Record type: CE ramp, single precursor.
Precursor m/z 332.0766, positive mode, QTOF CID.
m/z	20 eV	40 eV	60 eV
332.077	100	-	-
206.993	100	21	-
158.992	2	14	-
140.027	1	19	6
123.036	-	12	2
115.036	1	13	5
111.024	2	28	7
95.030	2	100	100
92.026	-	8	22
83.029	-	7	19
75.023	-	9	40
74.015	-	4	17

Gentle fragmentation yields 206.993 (C7H5F2O3S+) as the main ion, while stronger fragmentation makes 95.030 (C6H4F+) the main ion.
{"adduct": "[M+H-H2O]+", "fragments": "206.993 C7H5F2O3S+, 123.036 C3H9NO2S+, 115.036 C6H5F2+, 95.030 C6H4F+, 92.026 C6H4O+, 75.023 C6H3+, 74.015 C6H2+", "formula": "C14H17F2NO5S", "smiles": "O=C(O)C1CCCC(NS(=O)(=O)c2ccccc2OC(F)F)C1"}
